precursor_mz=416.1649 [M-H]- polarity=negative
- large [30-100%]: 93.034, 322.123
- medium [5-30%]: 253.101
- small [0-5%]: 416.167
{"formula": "C21H27N3O4S", "fragments": "322.123 C15H20N3O3S-; 253.101 C12H17N2O2S-", "rdbe": "10", "smiles": "N(CCOc1ccccc1)C(=O)Nc1ccc2c(c1)CN(S(=O)(=O)CCC)CC2", "instrument": "Orbitrap ID-X", "collision_energy": "15% (normalized)"}
